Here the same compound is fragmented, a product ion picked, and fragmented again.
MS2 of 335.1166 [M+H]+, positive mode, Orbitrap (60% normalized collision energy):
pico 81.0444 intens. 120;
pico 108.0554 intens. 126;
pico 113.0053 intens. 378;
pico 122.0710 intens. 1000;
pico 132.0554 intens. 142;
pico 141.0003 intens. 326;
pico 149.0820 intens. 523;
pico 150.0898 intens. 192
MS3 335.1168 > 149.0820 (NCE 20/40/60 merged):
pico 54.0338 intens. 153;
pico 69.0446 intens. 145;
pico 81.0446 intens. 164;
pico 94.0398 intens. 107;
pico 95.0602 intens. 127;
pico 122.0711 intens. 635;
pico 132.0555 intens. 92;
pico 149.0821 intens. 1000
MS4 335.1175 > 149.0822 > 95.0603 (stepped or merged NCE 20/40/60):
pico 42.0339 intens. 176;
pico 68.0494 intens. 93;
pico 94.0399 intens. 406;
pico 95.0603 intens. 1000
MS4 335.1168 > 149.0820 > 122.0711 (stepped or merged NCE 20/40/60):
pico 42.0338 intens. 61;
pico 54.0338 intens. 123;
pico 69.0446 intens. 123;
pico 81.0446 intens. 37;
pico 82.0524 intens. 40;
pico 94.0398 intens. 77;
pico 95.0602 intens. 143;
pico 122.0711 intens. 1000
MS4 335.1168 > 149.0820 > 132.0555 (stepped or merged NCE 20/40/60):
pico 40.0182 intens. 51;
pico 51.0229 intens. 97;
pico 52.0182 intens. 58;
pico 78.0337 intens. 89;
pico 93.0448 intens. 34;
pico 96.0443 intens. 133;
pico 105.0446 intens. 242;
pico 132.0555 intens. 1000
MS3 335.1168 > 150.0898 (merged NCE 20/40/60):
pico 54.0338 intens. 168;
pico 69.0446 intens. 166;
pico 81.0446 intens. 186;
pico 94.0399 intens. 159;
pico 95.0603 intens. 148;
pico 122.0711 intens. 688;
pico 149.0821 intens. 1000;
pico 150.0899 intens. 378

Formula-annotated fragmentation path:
C15H19N4O3S+ -(C8H10O3S)-> C7H9N4+ -(C2H2N2)-> C5H7N2+
C15H19N4O3S+ -(C8H10O3S)-> C7H9N4+ -(CHN)-> C6H8N3+
C15H19N4O3S+ -(C8H10O3S)-> C7H9N4+ -(H3N)-> C7H6N3+
C15H19N4O3S+ -(C8H9O3S)-> C7H10N4+
Question: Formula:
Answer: C15H18N4O3S
Question: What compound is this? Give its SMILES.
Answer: CCOc1ccccc1S(=O)(=O)NCCn1ccn2nccc12
